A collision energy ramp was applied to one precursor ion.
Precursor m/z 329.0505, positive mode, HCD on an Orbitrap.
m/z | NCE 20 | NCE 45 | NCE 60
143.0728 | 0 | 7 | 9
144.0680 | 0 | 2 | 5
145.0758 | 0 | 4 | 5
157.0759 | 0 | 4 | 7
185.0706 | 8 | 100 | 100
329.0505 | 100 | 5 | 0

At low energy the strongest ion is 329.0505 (C17H14ClN2OS+), but at high energy 185.0706 (C11H9N2O+) outgrows it.
Fragmented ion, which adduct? [M+H]+. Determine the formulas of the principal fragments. 185.0706 C11H9N2O+. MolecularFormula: C17H13ClN2OS. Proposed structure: O=C(CSc1ccc(Cl)cc1)Nc1cccc2ncccc12.
